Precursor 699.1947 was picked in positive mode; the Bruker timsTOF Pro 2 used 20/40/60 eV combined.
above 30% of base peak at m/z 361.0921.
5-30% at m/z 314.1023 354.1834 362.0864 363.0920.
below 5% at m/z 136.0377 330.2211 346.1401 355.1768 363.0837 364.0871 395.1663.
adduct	[2M+Na]+
neutral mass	338.1033
formula	C16H19ClN2O4
precursor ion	C32H38Cl2N4NaO8+
fragments	136.0377 C5H7NNaO2+
smiles	CC(=O)N(C)CC(=O)N1CC(C(=O)O)C(c2ccc(Cl)cc2)C1
name	(3S,4R)-4-(4-chlorophenyl)-1-[2-(N-methylacetamido)acetyl]pyrrolidine-3-carboxylic acid
